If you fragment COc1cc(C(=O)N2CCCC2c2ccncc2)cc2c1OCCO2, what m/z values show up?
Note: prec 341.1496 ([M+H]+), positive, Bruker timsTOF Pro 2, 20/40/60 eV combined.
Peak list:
LARGE, over 30%:
193.0503, 341.1501
MEDIUM, 5 to 30%:
107.0129, 109.0286, 137.0238, 165.0552
SMALL, up to 5%:
80.0494, 81.0335, 147.0923
Collision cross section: 190.3
